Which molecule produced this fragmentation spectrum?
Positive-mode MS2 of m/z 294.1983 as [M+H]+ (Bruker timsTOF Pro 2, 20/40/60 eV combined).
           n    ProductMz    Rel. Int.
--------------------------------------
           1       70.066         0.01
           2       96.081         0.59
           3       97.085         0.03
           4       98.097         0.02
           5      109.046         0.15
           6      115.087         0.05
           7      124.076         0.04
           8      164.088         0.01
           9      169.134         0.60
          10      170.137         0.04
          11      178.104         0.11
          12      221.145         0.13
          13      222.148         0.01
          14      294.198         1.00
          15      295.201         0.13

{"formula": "C16H24FN3O", "smiles": "CN(C)C(=O)CN1CCC(NCc2ccccc2F)CC1", "name": "2-(4-{[(2-fluorophenyl)methyl]amino}piperidin-1-yl)-N,N-dimethylacetamide"}
